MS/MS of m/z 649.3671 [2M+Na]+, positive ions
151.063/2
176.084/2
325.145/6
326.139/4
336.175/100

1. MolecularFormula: C16H27NO5
2. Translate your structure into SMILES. COCC1(C(=O)N2CCOC3(CCOCC3)C2)CCOCC1
3. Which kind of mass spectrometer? Bruker timsTOF Pro 2
4. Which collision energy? 60 eV
5. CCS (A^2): 247.1
